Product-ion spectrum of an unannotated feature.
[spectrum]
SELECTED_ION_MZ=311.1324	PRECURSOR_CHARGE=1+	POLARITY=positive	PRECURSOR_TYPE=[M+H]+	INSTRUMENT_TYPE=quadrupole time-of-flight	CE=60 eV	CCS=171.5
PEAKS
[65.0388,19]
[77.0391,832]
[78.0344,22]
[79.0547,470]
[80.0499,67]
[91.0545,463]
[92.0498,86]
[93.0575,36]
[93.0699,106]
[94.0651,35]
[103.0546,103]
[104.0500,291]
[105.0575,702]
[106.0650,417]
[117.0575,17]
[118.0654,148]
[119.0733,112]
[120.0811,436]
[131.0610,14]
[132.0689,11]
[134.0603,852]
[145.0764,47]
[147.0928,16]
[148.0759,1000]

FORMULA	C14H16F2N4O2
SMILES	O=C(NC(C)c1noc(C(F)F)n1)c1ccc(N(C)C)cc1
